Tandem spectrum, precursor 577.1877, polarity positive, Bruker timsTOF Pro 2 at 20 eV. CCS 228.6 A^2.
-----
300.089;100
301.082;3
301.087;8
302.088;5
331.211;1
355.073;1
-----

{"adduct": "[2M+Na]+", "neutral_mass": "277.0997", "formula": "C12H15N5OS", "precursor_ion": "C24H30N10NaO2S2+"}
